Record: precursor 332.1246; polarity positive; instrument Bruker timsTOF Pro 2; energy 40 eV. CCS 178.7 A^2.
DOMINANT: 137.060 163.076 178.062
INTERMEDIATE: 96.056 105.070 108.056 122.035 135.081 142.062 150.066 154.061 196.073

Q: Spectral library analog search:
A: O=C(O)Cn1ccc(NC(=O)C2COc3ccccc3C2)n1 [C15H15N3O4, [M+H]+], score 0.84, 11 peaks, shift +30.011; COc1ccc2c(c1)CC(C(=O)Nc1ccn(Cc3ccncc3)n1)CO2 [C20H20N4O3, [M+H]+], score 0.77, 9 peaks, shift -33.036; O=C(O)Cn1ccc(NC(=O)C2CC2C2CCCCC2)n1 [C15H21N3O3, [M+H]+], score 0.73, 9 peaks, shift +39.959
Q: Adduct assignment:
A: [M+H]+
Q: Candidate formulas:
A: C15H23FNO2PS (+0.6 ppm), C16H17N3O5 (+1.5 ppm), C13H24ClF2NO2S (-3.4 ppm), C11H17F4N3O4 (+5.5 ppm); 57 CHNOPSFCl formulas within 10 ppm
Q: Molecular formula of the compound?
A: C16H17N3O5
Q: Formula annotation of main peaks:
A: 196.073 C8H10N3O3+, 178.062 C8H8N3O2+, 163.076 C10H11O2+, 150.066 C7H8N3O+, 142.062 C5H8N3O2+, 137.060 C8H9O2+, 135.081 C9H11O+, 96.056 C4H6N3+
Q: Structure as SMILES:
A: COc1ccc2c(c1)OCC(C(=O)Nc1ccn(CC(=O)O)n1)C2
